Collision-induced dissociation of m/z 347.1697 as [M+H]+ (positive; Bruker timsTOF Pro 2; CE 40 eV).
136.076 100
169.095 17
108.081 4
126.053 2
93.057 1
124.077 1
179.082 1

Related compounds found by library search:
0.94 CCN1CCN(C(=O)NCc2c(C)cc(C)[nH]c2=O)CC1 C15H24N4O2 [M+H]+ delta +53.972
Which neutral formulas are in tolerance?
C10H19FN10O3 (-0.4 ppm), C15H21F3N4O2 (+2.2 ppm), C12H28ClFN4O2S (+5.4 ppm), C11H28FN4O3PS (+5.9 ppm); 59 CHNOPSFCl formulas within 10 ppm
What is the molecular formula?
C15H21F3N4O2
What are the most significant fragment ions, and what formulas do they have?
169.095 C6H12F3N2+; 136.076 C8H10NO+; 108.081 C7H10N+
Inferred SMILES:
Cc1cc(C)c(CNC(=O)N2CCN(CC(F)(F)F)CC2)c(=O)[nH]1
